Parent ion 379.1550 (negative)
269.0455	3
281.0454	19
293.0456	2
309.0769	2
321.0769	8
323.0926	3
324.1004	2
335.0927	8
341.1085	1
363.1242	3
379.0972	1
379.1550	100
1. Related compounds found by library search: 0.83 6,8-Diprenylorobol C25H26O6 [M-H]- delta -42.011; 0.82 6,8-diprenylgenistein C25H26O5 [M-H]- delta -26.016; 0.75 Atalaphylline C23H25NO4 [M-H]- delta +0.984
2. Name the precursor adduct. [M-H]-
3. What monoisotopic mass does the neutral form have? 380.1624
4. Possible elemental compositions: C23H24O5 (-0.3 ppm), C16H27ClF2N4S (+2.6 ppm), C17H30Cl2N2O3 (-2.8 ppm), C18H24F4O4 (+3.2 ppm); 48 CHNOPSFCl formulas within 5 ppm
5. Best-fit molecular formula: C23H24O5
6. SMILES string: CC(C)=CCc1c(O)c(CC=C(C)C)c2oc3c(O)cccc3c(=O)c2c1O
7. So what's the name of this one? 8-Desoxygartanin
8. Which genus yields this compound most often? Garcinia
9. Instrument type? Orbitrap ID-X
10. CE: merged NCE 20/60
